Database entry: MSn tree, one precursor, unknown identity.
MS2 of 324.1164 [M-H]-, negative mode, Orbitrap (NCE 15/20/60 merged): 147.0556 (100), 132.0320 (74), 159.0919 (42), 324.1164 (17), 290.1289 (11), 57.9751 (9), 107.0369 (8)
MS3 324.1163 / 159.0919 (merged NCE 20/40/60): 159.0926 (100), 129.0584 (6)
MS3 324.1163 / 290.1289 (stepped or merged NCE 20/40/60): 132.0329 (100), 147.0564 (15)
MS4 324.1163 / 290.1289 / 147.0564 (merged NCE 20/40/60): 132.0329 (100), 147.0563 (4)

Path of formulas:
C18H18N3OS-, minus C8H7NOS gives C10H11N2-
C18H18N3OS-, minus H2S gives C18H16N3O-
Chemical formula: C18H19N3OS. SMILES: COc1ccc(NC(=S)NCCc2c[nH]c3ccccc23)cc1.
